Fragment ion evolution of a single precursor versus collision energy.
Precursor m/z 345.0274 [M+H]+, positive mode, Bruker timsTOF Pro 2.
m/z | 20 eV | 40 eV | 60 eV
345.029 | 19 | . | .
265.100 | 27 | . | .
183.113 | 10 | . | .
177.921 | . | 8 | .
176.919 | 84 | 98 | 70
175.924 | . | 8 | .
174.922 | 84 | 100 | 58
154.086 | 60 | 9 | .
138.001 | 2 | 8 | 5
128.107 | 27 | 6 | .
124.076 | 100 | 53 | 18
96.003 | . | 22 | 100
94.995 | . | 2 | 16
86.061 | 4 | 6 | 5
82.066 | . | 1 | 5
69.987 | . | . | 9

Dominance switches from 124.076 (C7H10NO+) to 96.003 (C5H4S+) across the collision energy range.
Main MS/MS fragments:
265.100 C13H17N2O2S+, 174.922 C5H4BrS+, 154.086 C8H12NO2+, 128.107 C7H14NO+, 124.076 C7H10NO+, 96.003 C5H4S+, 94.995 C5H3S+
Chemical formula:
C13H17BrN2O2S
Structure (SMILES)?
C1CN(C(=O)NCc2ccc(Br)s2)C(C2CC2)CO1
Can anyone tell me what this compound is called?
N-[(5-bromothiophen-2-yl)methyl]-3-cyclopropylmorpholine-4-carboxamide
